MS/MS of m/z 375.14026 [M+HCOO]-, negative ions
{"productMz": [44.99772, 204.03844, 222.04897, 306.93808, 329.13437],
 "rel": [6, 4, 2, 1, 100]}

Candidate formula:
C13H17F3N6O
Major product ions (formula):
329.13437 C13H16F3N6O-
Degrees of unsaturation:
7
Common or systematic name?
3-(3-ethyl-1-methyl-1H-pyrazol-4-yl)-1-{[1-methyl-3-(trifluoromethyl)-1H-pyrazol-5-yl]methyl}urea
Structural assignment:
N(Cc1cc(C(F)(F)F)nn1C)C(=O)Nc1cn(C)nc1CC
Instrument:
Orbitrap ID-X
Which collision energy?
NCE 15%
